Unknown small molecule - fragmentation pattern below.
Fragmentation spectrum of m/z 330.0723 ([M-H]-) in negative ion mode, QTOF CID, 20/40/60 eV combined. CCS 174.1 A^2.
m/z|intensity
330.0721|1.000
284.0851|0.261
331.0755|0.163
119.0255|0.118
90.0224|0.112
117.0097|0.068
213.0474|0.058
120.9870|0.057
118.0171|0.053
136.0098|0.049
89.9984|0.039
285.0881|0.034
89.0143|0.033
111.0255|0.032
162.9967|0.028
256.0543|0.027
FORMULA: C16H14FN3O2S
RDBE: 11
GROUPS: amide; nitrile; thioether; benzene ring; pyridine; aryl fluoride
SMILES: CCN(C(=O)c1cc(C#N)c(SC)[nH]c1=O)c1ccc(F)cc1
